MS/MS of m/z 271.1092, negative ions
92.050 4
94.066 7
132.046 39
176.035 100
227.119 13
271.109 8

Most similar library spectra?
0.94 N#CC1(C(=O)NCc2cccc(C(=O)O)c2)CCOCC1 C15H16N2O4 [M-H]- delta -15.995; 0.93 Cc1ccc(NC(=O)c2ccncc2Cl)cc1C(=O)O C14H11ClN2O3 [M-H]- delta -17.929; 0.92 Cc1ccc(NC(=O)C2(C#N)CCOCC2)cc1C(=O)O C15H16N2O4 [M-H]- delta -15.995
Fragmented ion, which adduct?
[M-H]-
Formula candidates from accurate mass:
C15H16N2O3 (+1.4 ppm), C10H19F3N2OS (-2.0 ppm), C14H21ClO3 (-5.3 ppm); 27 CHNOPSFCl formulas within 10 ppm
Which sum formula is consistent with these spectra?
C15H16N2O3
Label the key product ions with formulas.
227.119 C14H15N2O-; 176.035 C9H6NO3-; 132.046 C8H6NO-; 94.066 C6H8N-; 92.050 C6H6N-
Characteristic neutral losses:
CO2 (carbon dioxide) to 227.119
Q: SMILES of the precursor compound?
Cc1ccc(NC(=O)C2(C#N)CCCC2)cc1C(=O)O
Which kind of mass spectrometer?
Bruker timsTOF Pro 2
Collision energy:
20/40/60 eV combined
CCS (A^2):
167.6
